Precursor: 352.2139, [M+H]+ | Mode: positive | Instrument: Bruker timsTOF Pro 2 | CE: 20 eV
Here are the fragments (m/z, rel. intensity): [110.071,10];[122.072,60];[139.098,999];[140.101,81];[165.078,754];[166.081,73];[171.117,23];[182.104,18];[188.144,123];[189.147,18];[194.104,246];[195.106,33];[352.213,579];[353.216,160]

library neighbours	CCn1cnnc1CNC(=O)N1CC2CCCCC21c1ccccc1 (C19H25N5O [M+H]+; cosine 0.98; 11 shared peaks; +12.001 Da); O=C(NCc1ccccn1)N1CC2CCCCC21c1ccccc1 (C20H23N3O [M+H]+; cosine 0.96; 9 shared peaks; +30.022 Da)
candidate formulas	C17H26FN5O2 (-1.2 ppm), C20H25N5O (+2.0 ppm), C18H30N3O2P (-2.7 ppm), C12H29N7O3S (+3.9 ppm), C17H35ClNO2P (-7.9 ppm); 23 CHNOPSFCl formulas within 10 ppm
formula	C20H25N5O
name	6-phenyl-N-({5H,6H,7H-pyrrolo[2,1-c][1,2,4]triazol-3-yl}methyl)-7-azabicyclo[4.2.0]octane-7-carboxamide
smiles	O=C(NCc1nnc2n1CCC2)N1CC2CCCCC21c1ccccc1
